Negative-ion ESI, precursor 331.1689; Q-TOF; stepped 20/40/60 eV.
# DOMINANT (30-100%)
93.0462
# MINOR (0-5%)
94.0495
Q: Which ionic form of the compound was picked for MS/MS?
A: [M-H]-
Q: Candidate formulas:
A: C16H21FN6O (+0.3 ppm), C8H23ClF2N10 (-0.6 ppm), C13H22F2N6O2 (-3.2 ppm), C16H26F2N2OS (+8.4 ppm); 34 CHNOPSFCl formulas within 10 ppm
Q: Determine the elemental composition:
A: C16H21FN6O
Q: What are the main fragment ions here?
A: 93.0462 C5H5N2-
Q: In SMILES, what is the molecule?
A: c1(NC(=O)NCC2CC(F)CN2Cc2cnn(C)c2)ccncc1
Q: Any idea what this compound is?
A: 3-{[(2S,4S)-4-fluoro-1-[(1-methyl-1H-pyrazol-4-yl)methyl]pyrrolidin-2-yl]methyl}-1-(pyridin-4-yl)urea
